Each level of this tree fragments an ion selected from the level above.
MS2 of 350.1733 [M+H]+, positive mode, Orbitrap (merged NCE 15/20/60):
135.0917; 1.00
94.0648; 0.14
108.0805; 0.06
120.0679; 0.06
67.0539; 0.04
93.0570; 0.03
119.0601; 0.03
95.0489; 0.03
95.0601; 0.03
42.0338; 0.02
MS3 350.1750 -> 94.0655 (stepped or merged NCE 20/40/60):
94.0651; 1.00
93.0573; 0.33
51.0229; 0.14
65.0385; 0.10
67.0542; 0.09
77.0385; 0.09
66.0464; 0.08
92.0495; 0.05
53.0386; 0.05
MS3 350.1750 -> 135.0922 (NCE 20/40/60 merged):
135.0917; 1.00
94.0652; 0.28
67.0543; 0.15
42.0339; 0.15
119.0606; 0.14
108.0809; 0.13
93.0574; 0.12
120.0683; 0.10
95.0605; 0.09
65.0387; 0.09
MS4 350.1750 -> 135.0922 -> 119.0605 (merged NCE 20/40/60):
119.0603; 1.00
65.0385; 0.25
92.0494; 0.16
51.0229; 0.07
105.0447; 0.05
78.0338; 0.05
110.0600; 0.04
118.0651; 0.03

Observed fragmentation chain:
C17H25ClN5O+ -(C11H17ClN4O)-> C6H8N+
C17H25ClN5O+ -(C9H14ClN3O)-> C8H11N2+ -(CH4)-> C7H7N2+
1. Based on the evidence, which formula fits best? C17H24ClN5O
2. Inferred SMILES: Cn1cc(CNC2CC(Cn3cc(Cl)cn3)CC2O)c(C2CC2)n1
